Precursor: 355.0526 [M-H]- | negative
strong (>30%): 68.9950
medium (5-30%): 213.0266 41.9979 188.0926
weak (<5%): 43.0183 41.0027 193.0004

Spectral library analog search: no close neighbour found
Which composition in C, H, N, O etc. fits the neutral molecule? C13H10F6N2O3
Product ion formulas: 41.9979 CNO-
Please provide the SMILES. CCOC(=O)N1C(=O)c2ccccc2NC1(C(F)(F)F)C(F)(F)F
What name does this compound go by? ethyl 4-oxo-2,2-bis(trifluoromethyl)-1H-quinazoline-3-carboxylate
Instrument: Orbitrap ID-X
Energy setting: NCE 60
